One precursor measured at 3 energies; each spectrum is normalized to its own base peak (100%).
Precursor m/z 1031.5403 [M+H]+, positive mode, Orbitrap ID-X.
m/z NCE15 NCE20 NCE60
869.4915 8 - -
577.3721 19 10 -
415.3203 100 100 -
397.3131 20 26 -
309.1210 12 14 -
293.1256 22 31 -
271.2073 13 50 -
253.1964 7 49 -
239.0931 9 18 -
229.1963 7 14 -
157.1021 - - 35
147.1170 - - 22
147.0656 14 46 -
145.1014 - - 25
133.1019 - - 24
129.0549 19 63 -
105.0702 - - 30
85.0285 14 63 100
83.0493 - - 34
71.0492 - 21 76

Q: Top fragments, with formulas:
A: 577.3721 C33H53O8+; 147.0656 C6H11O4+; 129.0549 C6H9O3+; 85.0285 C4H5O2+; 83.0493 C5H7O+; 71.0492 C4H7O+
Q: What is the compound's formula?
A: C51H82O21
Q: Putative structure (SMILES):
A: CC1=C(CCC(C)COC2OC(CO)C(O)C(O)C2O)OC2CC3C4CC=C5CC(OC6OC(CO)C(OC7OC(C)C(O)C(O)C7O)C(O)C6OC6OC(C)C(O)C(O)C6O)CCC5(C)C4CCC3(C)C12
Q: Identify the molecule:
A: Pseudoprotodioscin
